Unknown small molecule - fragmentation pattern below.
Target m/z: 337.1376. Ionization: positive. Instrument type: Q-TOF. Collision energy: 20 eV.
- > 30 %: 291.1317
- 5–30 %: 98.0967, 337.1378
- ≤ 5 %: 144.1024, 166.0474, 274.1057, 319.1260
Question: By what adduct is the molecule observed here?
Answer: [M+H]+
Question: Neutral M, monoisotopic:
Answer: 336.1297
Question: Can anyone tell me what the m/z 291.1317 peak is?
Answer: C13H18F3N2O2+
Question: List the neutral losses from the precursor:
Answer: CH2O2 (formic acid (or H2O + CO)) to 291.1317
Question: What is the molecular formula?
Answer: C14H19F3N2O4
Question: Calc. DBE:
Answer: 5
Question: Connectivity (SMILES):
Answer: O=C(NC1(C(=O)O)CCCCC1)C1CC(=O)N(CC(F)(F)F)C1
